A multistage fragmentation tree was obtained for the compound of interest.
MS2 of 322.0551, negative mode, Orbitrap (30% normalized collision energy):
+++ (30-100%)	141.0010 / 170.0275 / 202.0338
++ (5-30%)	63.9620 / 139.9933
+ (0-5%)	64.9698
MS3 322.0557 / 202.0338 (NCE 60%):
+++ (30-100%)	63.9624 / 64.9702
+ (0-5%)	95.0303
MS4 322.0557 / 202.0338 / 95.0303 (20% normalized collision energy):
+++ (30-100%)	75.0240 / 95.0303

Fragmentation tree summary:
C15H13FNO4S-, minus C7H4O2 gives C8H9FNO2S-, minus C2H5NO2S gives C6H4F-
Which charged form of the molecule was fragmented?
[M-H]-
MolecularFormula:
C15H14FNO4S
Q: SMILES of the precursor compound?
CN(Cc1ccc(F)cc1)S(=O)(=O)c1ccc(C(=O)O)cc1
